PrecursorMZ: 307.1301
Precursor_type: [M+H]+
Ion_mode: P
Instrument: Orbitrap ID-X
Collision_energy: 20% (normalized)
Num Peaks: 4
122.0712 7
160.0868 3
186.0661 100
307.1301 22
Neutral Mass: 306.1229
Candidate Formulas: C16H14N6O (-0.3 ppm), C8H16ClFN10 (-1.2 ppm), C13H23O6P (-1.3 ppm), C9H20F2N2O7 (-3.4 ppm); 22 CHNOPSFCl formulas within 5 ppm
Formula: C16H14N6O
Groups: amide; benzene ring; pyridine; pyrazole
Smiles: Nc1c(C(=O)NN=Cc2cccnc2)cnn1-c1ccccc1
